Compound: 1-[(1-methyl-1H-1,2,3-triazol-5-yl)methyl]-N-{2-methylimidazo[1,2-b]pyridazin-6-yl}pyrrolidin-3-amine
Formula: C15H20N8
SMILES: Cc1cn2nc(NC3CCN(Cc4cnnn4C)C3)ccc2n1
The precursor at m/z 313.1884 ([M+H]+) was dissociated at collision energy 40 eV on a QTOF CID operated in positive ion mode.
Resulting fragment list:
82.066 (19) = C5H8N+, 97.077 (10) = C5H9N2+, 106.066 (20), 133.064 (7) = C7H7N3+, 134.072 (32) = C7H8N3+, 137.108 (17), 146.072 (8) = C8H8N3+, 149.083 (100) = C7H9N4+, 161.085 (16) = C8H9N4+, 163.099 (12) = C8H11N4+, 173.084 (20) = C9H9N4+, 175.099 (70) = C9H11N4+, 187.099 (43) = C10H11N4+, 189.113 (16) = C10H13N4+, 190.112 (10) = C9H12N5+, 201.114 (16) = C11H13N4+, 216.126 (10) = C11H14N5+, 218.141 (32) = C11H16N5+, 230.141 (12) = C12H16N5+
Collision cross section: 170.3
